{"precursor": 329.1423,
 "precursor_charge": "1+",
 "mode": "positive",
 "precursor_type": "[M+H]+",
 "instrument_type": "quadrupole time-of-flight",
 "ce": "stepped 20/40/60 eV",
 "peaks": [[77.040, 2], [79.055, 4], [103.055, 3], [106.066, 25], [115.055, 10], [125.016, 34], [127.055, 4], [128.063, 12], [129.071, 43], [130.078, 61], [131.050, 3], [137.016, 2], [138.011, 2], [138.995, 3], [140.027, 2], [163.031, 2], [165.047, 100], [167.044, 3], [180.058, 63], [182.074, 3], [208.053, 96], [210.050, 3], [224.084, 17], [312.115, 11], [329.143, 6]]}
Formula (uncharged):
C19H21ClN2O
Write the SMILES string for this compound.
NC(CC(=O)N1CCCC1c1ccc(Cl)cc1)c1ccccc1
Compound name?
3-amino-1-[2-(4-chlorophenyl)pyrrolidin-1-yl]-3-phenylpropan-1-one
